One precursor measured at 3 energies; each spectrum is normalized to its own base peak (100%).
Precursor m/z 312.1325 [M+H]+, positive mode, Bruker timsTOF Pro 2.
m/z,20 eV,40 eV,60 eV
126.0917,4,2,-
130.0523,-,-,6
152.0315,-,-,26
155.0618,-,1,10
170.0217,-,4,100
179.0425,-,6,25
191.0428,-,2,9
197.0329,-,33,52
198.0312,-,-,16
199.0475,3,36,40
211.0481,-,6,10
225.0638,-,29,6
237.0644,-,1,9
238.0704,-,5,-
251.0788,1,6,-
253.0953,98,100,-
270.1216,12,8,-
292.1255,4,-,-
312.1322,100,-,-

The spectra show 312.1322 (C15H17F3N3O+) as the strongest signal at low energy, with 170.0217 (C8H3F3N+) taking its place at high energy.
fragments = 270.1216 C13H15F3N3+, 253.0953 C13H12F3N2+, 225.0638 C11H8F3N2+, 211.0481 C10H6F3N2+, 199.0475 C9H6F3N2+, 197.0329 C9H4F3N2+, 170.0217 C8H3F3N+
formula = C15H16F3N3O
smiles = CC(=O)NC1CCN(c2ccc(C#N)c(C(F)(F)F)c2)CC1
